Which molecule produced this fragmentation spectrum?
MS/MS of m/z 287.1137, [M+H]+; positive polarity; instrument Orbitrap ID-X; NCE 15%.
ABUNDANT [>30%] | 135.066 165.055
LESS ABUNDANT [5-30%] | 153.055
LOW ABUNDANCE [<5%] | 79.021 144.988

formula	C14H14N4O3
groups	methoxy, nitrile, benzene ring, pyrazole
smiles	COc1cc2c(cc1CNc1n[nH]c(C)c1C#N)OCO2
